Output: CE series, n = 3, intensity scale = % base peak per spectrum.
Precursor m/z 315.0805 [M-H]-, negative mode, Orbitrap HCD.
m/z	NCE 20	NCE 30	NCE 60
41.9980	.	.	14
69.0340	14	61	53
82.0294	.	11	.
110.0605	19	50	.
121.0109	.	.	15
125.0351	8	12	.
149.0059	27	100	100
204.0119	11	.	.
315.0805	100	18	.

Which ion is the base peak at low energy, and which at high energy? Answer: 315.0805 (C16H15N2O3S-) and 149.0059 (C8H5OS-), respectively.
Can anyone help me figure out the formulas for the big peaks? 204.0119 C10H6NO2S-; 149.0059 C8H5OS-; 110.0605 C6H8NO-; 82.0294 C4H4NO-; 69.0340 C4H5O-; 41.9980 CNO-
Give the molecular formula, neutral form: C16H16N2O3S
SMILES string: Cc1noc(C)c1CC(=O)NCc1cc(-c2ccco2)cs1
